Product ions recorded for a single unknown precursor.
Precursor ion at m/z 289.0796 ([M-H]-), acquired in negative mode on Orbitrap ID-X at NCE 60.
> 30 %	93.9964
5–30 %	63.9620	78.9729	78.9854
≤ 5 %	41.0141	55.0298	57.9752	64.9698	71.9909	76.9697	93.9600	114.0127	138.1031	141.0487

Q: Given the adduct [M-H]-, what is the neutral mass? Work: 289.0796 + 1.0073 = 290.0869 Da.
At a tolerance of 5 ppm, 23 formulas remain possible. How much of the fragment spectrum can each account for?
C9H20ClFN2O3S +0.5 ppm, 99%
C10H18N4O2S2 -0.8 ppm, 99%
C8H20FN2O4PS +1.1 ppm, 99%
C7H16F2N4O4S +2.9 ppm, 100%
Equal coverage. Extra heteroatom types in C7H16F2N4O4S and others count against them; C10H18N4O2S2 stands (-0.8 ppm, RDBE 4).
Key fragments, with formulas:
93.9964 CH4NO2S-, loss of C9H13N3S
78.9854 CH3O2S-, loss of C9H14N4S
78.9729 HNO2S-, loss of C10H16N3S
63.9620 O2S-, loss of C10H17N4S
Identified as N(CC1CCCCN1c1nc(C)ns1)S(C)(=O)=O (molecular formula C10H18N4O2S2).
